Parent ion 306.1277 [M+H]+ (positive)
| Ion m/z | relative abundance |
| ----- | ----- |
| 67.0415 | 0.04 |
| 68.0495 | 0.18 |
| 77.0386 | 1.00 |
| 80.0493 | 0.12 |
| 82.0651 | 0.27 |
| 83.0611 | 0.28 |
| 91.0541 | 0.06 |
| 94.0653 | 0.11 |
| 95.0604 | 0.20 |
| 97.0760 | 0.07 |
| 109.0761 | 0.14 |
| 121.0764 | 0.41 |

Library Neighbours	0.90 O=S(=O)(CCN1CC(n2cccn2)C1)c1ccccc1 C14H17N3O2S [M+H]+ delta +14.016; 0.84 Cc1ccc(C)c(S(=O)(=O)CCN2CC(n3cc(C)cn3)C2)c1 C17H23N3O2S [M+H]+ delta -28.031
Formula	C15H19N3O2S
Smiles	n1cc(C)cn1C1CN(CCS(=O)(=O)c2ccccc2)C1
Instrument	Bruker timsTOF Pro 2
Collision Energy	60 eV
Ccs	173.9
